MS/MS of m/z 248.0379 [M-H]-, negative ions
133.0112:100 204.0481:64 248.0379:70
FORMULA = C12H11NO3S
FRAGMENTS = 204.0481 C11H10NOS-; 133.0112 C8H5S-
GROUPS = carboxylic acid, amide, benzene ring, thiophene
SMILES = CC(NC(=O)c1ccc2sccc2c1)C(=O)O
INSTRUMENT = Orbitrap ID-X
COLLISION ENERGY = NCE 20/30/60 merged
